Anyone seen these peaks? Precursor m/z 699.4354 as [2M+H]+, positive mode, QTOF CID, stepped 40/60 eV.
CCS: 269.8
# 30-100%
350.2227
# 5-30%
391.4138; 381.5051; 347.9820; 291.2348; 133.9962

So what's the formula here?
C22H27N3O
